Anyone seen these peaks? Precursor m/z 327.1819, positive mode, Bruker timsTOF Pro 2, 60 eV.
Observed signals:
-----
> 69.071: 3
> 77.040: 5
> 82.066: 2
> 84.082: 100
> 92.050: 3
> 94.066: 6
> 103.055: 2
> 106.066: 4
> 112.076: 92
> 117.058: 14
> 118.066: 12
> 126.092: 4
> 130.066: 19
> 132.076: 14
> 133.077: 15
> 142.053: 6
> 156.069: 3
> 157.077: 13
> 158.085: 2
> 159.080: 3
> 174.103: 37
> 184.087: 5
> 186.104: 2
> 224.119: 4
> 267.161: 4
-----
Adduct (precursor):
[M+H]+
Formula:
C18H22N4O2
Which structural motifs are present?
amide; benzene ring; piperidine; pyrazole
Compound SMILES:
CC(=O)N1CCCC(C(=O)Nc2cc(C)n(-c3ccccc3)n2)C1
